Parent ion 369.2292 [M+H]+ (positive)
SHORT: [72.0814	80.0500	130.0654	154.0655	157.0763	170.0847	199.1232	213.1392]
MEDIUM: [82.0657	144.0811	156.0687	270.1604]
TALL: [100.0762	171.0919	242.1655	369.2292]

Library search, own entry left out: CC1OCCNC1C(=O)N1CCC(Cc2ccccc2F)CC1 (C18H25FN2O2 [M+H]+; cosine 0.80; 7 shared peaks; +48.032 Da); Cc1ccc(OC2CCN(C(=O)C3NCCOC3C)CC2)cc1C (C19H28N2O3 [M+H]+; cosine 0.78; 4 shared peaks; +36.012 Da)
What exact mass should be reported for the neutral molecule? 368.2212
Formula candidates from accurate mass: C18H29FN4O3 (-1.2 ppm), C21H28N4O2 (+1.9 ppm), C15H33ClN4O4 (+7.8 ppm), C14H33N4O5P (+8.3 ppm); 41 CHNOPSFCl formulas within 10 ppm
Proposed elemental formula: C21H28N4O2
MS2 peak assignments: 270.1604 C16H20N3O+; 242.1655 C15H20N3+; 171.0919 C11H11N2+; 100.0762 C5H10NO+; 82.0657 C5H8N+
Q: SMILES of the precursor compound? CC1OCCNC1C(=O)N1Cc2cnn(-c3ccccc3)c2CC(C)(C)C1
Instrument: Bruker timsTOF Pro 2
Which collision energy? 20/40/60 eV combined
CCS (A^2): 191.8
